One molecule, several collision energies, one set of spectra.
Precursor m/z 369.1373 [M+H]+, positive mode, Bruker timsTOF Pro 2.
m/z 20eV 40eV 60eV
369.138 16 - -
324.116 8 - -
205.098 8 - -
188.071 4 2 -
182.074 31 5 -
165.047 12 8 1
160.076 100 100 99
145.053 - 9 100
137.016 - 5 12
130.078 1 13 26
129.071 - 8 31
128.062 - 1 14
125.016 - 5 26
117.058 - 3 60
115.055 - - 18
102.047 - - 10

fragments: 182.074 C10H13ClN+, 165.047 C10H10Cl+, 160.076 C10H10NO+, 137.016 C8H6Cl+, 130.078 C10H10+, 129.071 C10H9+, 128.062 C10H8+, 125.016 C7H6Cl+
formula: C21H21ClN2O2
smiles: COc1ccc2[nH]cc(CC(=O)NCC3(c4cccc(Cl)c4)CC3)c2c1
